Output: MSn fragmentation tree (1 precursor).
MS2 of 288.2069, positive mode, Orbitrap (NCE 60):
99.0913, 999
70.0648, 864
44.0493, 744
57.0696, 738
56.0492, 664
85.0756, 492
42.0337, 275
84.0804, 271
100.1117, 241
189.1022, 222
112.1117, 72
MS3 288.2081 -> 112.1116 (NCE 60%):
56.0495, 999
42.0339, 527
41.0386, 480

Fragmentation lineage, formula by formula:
C17H26N3O+ -(C10H12N2O)-> C7H14N+
adduct	[M+H]+
formula	C17H25N3O
smiles	CC(C)CN1CCN(CCOc2cccc(C#N)c2)CC1
